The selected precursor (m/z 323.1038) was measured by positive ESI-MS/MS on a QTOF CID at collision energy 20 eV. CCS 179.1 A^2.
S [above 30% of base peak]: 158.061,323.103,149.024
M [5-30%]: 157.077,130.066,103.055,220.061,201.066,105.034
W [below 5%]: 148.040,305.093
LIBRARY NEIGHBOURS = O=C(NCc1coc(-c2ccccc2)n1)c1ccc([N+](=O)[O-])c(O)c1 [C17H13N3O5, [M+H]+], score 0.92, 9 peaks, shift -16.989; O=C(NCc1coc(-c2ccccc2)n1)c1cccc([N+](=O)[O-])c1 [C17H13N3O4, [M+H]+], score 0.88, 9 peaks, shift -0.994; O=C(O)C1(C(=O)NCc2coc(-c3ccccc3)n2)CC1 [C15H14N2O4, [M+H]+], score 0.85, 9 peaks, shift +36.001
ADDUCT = [M+H]+
CANDIDATE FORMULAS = C15H15FN2O5 (+0.1 ppm), C12H20Cl2N4O2 (+0.6 ppm), C12H19ClF4O3 (+2.0 ppm), C18H14N2O4 (+3.6 ppm), C13H20F2N2OS2 (-6.2 ppm); 71 CHNOPSFCl formulas within 10 ppm
FORMULA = C18H14N2O4
PRECURSOR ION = C18H15N2O4+
FRAGMENTS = 201.066 C11H9N2O2+; 158.061 C10H8NO+; 157.077 C10H9N2+; 149.024 C8H5O3+; 130.066 C9H8N+; 105.034 C7H5O+
GROUPS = carboxylic acid, amide, benzene ring
SMILES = O=C(O)c1cccc(C(=O)NCc2coc(-c3ccccc3)n2)c1
